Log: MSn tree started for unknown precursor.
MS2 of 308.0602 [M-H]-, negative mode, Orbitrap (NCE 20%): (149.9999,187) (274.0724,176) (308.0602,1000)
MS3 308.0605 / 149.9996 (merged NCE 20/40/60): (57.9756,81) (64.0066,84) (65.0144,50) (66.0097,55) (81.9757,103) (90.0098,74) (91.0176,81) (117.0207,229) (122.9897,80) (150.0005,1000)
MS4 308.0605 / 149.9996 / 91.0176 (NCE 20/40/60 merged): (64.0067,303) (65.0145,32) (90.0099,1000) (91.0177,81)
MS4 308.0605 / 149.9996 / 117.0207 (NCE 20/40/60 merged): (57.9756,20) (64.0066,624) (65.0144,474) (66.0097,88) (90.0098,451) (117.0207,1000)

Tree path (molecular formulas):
C15H10N5OS-, minus C10H8NO gives C5H2N4S-, minus CHNS gives C4HN3-
C15H10N5OS-, minus C10H8NO gives C5H2N4S-, minus HS gives C5HN4-
1. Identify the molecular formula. C15H11N5OS
2. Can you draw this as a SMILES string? Oc1cc(CSc2ncnc3nc[nH]c23)c2ccccc2n1
